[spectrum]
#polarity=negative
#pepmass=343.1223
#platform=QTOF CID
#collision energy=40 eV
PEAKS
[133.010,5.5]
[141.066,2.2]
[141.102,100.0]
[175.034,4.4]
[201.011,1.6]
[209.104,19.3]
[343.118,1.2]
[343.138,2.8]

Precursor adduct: [M-H]-. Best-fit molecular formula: C17H20N4O2S. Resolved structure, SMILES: NC(=O)CC1CCN(C(=O)Nc2nc(-c3ccccc3)cs2)CC1.
